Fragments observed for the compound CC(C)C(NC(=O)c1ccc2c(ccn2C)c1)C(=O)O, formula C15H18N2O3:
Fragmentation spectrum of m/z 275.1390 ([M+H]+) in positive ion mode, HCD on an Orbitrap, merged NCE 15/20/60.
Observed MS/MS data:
Big peaks [over 30%]: 158.060 | Mid-size peaks [5 to 30%]: 103.054, 130.065, 148.075, 158.071
